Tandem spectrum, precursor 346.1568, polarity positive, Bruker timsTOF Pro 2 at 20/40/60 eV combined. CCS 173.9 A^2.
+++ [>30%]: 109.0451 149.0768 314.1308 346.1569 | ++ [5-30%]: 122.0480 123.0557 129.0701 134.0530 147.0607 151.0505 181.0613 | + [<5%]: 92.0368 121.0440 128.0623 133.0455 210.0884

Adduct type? [M+H]+
Give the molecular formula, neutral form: C18H20FN3O3
Give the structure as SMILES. COCCn1nc(C(=O)N2CCCC2c2cccc(F)c2)ccc1=O
